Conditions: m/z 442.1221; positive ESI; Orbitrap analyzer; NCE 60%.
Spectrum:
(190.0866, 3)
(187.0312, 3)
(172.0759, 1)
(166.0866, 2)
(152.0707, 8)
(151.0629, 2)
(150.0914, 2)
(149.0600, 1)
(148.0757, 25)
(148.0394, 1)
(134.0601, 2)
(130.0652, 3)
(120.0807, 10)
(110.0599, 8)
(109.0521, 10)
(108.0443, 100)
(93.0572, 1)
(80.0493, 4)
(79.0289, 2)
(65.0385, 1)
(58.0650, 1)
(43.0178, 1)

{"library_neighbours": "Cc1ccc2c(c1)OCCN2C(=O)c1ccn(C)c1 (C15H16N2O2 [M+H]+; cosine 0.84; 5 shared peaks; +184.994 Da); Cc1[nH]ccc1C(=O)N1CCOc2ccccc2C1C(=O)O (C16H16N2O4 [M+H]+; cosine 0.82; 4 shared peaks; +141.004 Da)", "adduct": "[M+H]+", "neutral_mass": "441.1148", "formula": "C19H18F3N3O6", "fragments": "148.0757 C9H10NO+, 120.0807 C8H10N+, 110.0599 C6H8NO+, 109.0521 C6H7NO+, 108.0443 C6H6NO+", "class": "Anilides", "name": "Andarine", "smiles": "CC(=O)Nc1ccc(OCC(C)(O)C(=O)Nc2ccc([N+](=O)[O-])c(C(F)(F)F)c2)cc1"}
